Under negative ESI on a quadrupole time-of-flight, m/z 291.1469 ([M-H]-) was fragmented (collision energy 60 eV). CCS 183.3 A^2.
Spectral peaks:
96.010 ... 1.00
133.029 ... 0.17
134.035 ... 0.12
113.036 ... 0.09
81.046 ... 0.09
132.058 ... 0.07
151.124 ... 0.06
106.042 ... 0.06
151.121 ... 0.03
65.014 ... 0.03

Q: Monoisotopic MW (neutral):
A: 292.1535
Q: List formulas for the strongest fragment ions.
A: 134.035 C6H4N3O-; 132.058 C7H6N3-; 113.036 C4H5N2O2-; 96.010 C4H2NO2-; 81.046 C4H5N2-
Q: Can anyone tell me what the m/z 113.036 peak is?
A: C4H5N2O2-
Q: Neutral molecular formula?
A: C14H20N4O3
Q: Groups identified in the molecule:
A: amide; imide; pyrazole
Q: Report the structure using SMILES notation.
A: CC(C)CCn1ncc(C(=O)NC2CC(=O)NC2=O)c1C
